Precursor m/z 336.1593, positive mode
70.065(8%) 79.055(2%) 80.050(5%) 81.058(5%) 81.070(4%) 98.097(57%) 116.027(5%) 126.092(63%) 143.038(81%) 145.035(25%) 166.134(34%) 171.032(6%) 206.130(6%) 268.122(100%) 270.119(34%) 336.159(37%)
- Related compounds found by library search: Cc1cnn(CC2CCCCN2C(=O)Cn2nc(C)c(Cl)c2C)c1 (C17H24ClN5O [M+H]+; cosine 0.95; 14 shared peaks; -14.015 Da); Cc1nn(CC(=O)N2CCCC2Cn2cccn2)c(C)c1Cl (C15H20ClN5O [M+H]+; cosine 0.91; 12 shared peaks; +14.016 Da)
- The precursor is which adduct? [M+H]+
- State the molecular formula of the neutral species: C16H22ClN5O
- Structure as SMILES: Cc1nn(CC(=O)N2CCCCC2Cn2cccn2)c(C)c1Cl
- Instrument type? Bruker timsTOF Pro 2
- CE: 20/40/60 eV combined
- CCS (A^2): 174.0
